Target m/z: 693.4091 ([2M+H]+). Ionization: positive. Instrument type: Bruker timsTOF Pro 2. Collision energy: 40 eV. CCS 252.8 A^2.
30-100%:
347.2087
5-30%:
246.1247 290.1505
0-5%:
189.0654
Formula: C18H26N4O3
Precursor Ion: C36H53N8O6+
Smiles: Cn1ccnc1C1C(C(=O)N2CCCCCO2)CCC(=O)N1C1CC1
Name: (5S,6S)-1-cyclopropyl-6-(1-methyl-1H-imidazol-2-yl)-5-(1,2-oxazepane-2-carbonyl)piperidin-2-one
